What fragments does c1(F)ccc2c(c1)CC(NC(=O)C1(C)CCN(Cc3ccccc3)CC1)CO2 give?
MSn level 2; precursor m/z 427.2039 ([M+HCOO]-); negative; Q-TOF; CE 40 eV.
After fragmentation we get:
strong (>30%): 231.1503 [C14H19N2O-] 257.1657 [C16H21N2O-]
medium (5-30%): 111.0250 [C6H4FO-] 137.0408 [C8H6FO-] 381.1988 [C23H26FN2O2-]
CCS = 211.3
